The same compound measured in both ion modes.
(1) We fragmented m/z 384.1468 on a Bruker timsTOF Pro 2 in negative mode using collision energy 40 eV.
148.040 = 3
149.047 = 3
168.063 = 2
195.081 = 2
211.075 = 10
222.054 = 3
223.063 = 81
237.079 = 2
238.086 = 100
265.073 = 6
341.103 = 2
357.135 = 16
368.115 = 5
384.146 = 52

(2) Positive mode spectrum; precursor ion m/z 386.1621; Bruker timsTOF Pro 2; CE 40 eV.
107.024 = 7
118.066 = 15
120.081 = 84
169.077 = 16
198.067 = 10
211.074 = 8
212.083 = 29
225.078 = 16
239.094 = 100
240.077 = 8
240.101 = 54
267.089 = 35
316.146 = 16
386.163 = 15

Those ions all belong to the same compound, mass 385.1541 from 384.1468 as [M-H]-, 385.1548 from 386.1621 as [M+H]+.
FORMULA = C22H19N5O2
FRAGMENTS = from the [M+H]+ precursor, 267.089 C14H11N4O2+, 239.094 C13H11N4O+, 225.078 C12H9N4O+, 120.081 C8H10N+, 118.066 C8H8N+
SMILES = Cc1noc2ncnc(Nc3ccc(CC(=O)N4CCc5ccccc54)cc3)c12
